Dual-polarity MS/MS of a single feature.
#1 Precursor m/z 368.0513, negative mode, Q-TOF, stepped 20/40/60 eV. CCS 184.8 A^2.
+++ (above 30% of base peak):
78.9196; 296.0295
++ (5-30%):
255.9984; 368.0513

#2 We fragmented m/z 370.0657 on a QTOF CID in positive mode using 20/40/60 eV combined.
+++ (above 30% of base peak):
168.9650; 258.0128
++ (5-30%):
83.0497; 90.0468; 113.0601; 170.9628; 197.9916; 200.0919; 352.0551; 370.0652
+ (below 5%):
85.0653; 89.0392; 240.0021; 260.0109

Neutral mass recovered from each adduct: 369.0586 from 368.0513 as [M-H]-, 369.0584 from 370.0657 as [M+H]+.
Question: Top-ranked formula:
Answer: C16H20BrNO4
Question: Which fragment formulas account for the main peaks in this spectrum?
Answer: from the [M+H]+ precursor, 352.0551 C16H19BrNO3+, 258.0128 C10H13BrNO2+, 197.9916 C8H9BrN+, 168.9650 C7H6Br+, 90.0468 C7H6+
Question: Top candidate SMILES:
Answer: CC1CC(C(=O)N(CCC(=O)O)Cc2cccc(Br)c2)CO1
